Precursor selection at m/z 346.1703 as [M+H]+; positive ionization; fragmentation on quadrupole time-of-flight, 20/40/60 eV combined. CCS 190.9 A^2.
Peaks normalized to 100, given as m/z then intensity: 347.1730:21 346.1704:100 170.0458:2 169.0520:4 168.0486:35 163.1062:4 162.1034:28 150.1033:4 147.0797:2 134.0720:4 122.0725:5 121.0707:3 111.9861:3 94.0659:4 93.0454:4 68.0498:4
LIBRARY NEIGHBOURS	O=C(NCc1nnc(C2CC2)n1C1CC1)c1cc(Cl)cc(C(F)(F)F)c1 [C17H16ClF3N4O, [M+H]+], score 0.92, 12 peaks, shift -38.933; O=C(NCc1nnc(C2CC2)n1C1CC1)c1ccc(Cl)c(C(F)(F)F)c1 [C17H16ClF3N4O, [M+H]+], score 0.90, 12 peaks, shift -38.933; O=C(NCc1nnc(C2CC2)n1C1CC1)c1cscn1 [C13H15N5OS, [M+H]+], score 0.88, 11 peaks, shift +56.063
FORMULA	C17H23N5OS
FRAGMENTS	168.0486 C8H10NOS+; 162.1034 C9H12N3+; 122.0725 C6H8N3+
RDBE	9
SMILES	CC(C)(C)c1nc(C(=O)NCc2nnc(C3CC3)n2C2CC2)cs1
